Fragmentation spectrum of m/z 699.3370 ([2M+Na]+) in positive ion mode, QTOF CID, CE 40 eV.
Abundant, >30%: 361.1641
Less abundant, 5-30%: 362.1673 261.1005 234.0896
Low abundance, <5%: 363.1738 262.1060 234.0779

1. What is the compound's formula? C19H22N4O2
2. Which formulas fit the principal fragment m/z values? 361.1641 C19H22N4NaO2+, 234.0896 C14H13NNaO+
3. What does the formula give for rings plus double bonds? 11
4. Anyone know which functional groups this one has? amide; tertiary amine; benzene ring
5. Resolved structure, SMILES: CN(C)Cc1nc(C(C)(C)NC(=O)c2cccc3ccccc23)no1
